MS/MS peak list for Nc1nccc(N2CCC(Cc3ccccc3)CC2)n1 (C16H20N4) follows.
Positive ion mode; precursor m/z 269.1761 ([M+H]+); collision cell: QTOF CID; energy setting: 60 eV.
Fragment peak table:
> 30 %: 177.1137,135.0668,123.0670,95.0483,94.0405,91.0547 | 5–30 %: 149.0825,133.0649
